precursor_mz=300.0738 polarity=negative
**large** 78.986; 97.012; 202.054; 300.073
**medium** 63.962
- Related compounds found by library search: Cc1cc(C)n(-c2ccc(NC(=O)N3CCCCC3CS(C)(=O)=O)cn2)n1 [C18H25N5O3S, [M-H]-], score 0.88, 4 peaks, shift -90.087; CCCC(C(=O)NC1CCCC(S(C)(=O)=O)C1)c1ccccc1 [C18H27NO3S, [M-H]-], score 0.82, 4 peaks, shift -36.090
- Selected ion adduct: [M-H]-
- What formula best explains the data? C13H19NO3S2
- SMILES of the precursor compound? C1CCC(S(C)(=O)=O)CC1NC(=O)c1ccc(C)s1
- Instrument: Bruker timsTOF Pro 2
- Collision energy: stepped 20/40/60 eV
- CCS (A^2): 170.9
